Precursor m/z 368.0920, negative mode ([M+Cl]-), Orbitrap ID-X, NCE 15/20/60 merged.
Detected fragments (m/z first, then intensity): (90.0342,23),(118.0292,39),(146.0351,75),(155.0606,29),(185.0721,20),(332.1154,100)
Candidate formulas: C18H15N5O2 (+0.1 ppm), C9H21ClFN5O5 (+3.2 ppm), C15H16FN5O3 (-3.4 ppm); 28 CHNOPSFCl formulas within 5 ppm. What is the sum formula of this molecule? C18H15N5O2. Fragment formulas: 332.1154 C18H14N5O2-; 185.0721 C11H9N2O-. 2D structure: O=C(NCCn1nnc2ccccc2c1=O)c1c[nH]c2ccccc12.
